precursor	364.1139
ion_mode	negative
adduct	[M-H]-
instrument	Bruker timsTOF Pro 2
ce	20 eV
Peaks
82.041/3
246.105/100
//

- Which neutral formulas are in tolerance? C17H20FN3O3S (+0.6 ppm), C13H19N9S2 (+1.9 ppm), C15H22F2NO5P (+2.2 ppm), C10H20F4N5O3P (-7.7 ppm); 100 CHNOPSFCl formulas within 10 ppm
- Empirical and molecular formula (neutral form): C17H20FN3O3S
- Note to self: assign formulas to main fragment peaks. 246.105 C13H13FN3O-
- 2D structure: CC(CC(=O)Nc1ccnn1C1CCS(=O)(=O)C1)c1ccc(F)cc1
